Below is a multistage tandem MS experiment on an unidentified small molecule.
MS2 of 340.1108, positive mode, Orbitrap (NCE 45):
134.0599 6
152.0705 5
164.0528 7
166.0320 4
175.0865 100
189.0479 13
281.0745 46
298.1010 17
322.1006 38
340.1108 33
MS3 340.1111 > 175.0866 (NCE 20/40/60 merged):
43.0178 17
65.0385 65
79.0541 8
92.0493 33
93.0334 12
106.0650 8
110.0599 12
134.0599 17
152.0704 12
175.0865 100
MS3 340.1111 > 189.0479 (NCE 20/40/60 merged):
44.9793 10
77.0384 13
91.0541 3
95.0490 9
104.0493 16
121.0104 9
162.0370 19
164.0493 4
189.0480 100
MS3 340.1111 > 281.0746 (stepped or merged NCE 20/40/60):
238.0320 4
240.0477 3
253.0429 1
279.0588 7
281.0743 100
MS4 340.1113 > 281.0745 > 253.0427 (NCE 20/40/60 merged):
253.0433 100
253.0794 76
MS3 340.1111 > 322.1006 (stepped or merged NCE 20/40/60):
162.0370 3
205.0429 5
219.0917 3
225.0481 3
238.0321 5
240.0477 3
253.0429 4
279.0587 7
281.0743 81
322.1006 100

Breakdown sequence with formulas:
C18H18N3O2S+ -(C8H9NO2)-> C10H9N2S+
C18H18N3O2S+ -(C2H5NO)-> C16H13N2OS+ -(C2H4)-> C14H9N2OS+
C18H18N3O2S+ -(H2O)-> C18H16N3OS+
Question: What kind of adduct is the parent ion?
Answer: [M+H]+
Question: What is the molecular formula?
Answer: C18H17N3O2S
Question: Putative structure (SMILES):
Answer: N(C(C)=O)c1cccc(Oc2nc(C)nc3sc4c(c23)CCC4)c1
